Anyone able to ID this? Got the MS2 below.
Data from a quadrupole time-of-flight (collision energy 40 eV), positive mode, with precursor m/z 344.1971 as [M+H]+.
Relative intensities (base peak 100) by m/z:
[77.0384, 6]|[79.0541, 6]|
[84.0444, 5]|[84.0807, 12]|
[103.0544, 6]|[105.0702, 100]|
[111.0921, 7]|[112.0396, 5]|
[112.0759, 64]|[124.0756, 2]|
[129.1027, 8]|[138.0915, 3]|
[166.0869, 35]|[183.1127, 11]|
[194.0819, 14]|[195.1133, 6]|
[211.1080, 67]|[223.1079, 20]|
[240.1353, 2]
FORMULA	C19H25N3O3
SMILES	CC(c1ccccc1)N1CC(C(=O)N2CCCC(C(N)=O)C2)CC1=O
